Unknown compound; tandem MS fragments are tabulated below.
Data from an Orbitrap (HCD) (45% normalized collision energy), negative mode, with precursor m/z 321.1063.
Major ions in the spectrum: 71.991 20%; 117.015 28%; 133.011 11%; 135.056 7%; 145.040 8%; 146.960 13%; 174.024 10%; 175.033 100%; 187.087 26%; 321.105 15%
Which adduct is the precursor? [M-H]-. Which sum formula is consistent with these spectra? C19H18N2OS. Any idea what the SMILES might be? CCC(C(=O)Nc1nc(-c2ccccc2)cs1)c1ccccc1.
